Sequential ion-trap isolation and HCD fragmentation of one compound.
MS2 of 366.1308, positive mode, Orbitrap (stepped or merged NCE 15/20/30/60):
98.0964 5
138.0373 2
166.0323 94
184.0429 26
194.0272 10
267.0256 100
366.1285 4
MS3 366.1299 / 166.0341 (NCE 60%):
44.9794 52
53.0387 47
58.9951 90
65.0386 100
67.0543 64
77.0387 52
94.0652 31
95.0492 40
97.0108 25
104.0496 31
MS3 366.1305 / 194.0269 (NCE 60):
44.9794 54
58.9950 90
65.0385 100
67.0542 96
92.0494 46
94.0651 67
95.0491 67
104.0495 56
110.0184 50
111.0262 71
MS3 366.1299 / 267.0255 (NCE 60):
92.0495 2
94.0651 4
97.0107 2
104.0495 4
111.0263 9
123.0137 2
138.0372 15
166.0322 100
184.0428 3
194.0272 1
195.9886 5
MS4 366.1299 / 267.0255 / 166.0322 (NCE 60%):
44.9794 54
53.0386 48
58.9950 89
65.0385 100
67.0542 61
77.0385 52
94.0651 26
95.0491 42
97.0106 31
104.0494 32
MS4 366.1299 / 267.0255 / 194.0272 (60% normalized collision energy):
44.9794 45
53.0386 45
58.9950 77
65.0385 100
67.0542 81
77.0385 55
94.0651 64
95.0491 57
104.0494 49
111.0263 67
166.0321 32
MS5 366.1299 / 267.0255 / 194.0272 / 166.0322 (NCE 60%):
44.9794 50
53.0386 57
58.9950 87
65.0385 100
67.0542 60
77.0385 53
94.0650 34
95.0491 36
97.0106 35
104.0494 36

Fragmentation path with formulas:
C17H24N3O2S2+, minus C6H13N gives C11H11N2O2S2+
Question: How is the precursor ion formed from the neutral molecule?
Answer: [M+H]+
Question: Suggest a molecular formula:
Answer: C17H23N3O2S2
Question: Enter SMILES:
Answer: Cc1sc2nc(SCC(=O)N3CCCCCC3)n(C)c(=O)c2c1C
